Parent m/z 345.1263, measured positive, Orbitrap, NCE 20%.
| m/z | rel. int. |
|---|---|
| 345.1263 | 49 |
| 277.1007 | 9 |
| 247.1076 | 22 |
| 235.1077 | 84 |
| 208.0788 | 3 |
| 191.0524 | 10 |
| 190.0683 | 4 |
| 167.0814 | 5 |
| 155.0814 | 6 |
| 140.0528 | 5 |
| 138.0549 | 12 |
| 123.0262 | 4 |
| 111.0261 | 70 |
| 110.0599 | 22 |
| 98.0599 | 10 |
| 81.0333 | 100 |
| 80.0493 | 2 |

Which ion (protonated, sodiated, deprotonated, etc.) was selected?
[M+H]+
Formula:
C18H20N2O3S
Any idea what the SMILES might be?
c1cc(CN(CCc2cccs2)C(=O)Cc2c(C)noc2C)co1
